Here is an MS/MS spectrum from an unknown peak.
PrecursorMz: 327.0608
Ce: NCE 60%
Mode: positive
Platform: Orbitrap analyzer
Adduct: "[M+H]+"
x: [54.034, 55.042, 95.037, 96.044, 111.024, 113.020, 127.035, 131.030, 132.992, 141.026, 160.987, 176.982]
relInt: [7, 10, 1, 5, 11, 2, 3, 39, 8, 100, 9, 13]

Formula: C14H12F2N2O3S
Smiles: N1(S(=O)(=O)c2cc(F)cc(F)c2)CC(Oc2ccncc2)C1
